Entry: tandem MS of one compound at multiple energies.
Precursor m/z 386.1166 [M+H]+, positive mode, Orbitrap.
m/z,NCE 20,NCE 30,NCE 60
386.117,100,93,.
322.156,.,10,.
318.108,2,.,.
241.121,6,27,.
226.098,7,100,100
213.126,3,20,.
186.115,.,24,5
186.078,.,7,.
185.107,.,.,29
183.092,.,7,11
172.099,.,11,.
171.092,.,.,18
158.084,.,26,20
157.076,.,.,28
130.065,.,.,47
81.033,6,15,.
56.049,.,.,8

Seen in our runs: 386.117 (C19H20N3O4S+) tops the low-energy scan, 226.098 (C13H12N3O+) tops the high-energy scan.
1. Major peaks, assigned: 226.098 C13H12N3O+, 213.126 C13H15N3+, 158.084 C10H10N2+, 157.076 C10H9N2+, 81.033 C5H5O+
2. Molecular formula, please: C19H19N3O4S
3. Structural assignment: Cn1nc(-c2ccccc2)cc1C(=O)N1CC(S(=O)(=O)Cc2ccco2)C1
